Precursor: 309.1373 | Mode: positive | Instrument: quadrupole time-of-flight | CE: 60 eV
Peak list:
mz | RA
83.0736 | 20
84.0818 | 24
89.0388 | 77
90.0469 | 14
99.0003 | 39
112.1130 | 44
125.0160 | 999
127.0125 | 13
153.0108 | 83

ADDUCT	[M+H]+
NEUTRAL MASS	308.1292
PRECURSOR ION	C16H22ClN2O2+
FRAGMENTS	153.0108 C8H6ClO+; 125.0160 C7H6Cl+; 112.1130 C7H14N+; 99.0003 C5H4Cl+; 89.0388 C7H5+
DIAGNOSTIC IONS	125.0160 = chlorobenzyl, 84.0818 = tetrahydropyridinium (piperidine type)
FORMULA	C16H21ClN2O2
RDBE	7
GROUPS	amide; primary amine; benzene ring; piperidine; aryl chloride
SMILES	CC(N)C1CCCN(C(=O)C2Cc3cc(Cl)ccc3O2)C1
